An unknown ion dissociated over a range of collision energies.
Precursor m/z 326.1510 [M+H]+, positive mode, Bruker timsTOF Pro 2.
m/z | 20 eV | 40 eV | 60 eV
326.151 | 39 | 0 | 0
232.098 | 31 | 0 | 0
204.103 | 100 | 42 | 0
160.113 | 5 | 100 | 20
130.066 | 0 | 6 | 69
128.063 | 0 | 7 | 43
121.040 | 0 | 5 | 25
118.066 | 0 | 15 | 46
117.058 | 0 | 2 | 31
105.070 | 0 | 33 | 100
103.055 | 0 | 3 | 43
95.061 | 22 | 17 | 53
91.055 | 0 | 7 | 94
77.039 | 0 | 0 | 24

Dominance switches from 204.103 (C12H14NO2+) to 105.070 (C8H9+) across the collision energy range.
Question: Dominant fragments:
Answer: 232.098 C13H14NO3+; 204.103 C12H14NO2+; 160.113 C11H14N+; 130.066 C9H8N+; 128.063 C10H8+; 121.040 C6H5N2O+; 118.066 C8H8N+; 117.058 C8H7N+
Question: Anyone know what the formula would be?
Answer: C18H19N3O3
Question: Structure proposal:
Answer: O=C(Nc1ccncc1)C(Cc1ccccc1)N1CCCOC1=O
